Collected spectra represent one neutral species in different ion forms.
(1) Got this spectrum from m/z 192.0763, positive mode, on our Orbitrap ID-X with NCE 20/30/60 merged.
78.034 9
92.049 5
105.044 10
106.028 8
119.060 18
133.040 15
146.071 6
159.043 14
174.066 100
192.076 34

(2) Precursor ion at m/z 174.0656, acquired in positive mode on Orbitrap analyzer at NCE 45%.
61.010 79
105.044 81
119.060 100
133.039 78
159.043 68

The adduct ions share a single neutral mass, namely 191.0690 from 192.0763 as [M+H]+; 191.0689 from 174.0656 as [M+H-H2O]+.
{"formula": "C9H9N3O2", "fragments": "from the [M+H-H2O]+ precursor, 159.043 C8H5N3O+", "smiles": "Cn1cc(-c2c[nH]cc2C(=O)O)cn1", "name": "4-(1-methyl-1H-pyrazol-4-yl)-1H-pyrrole-3-carboxylic acid"}
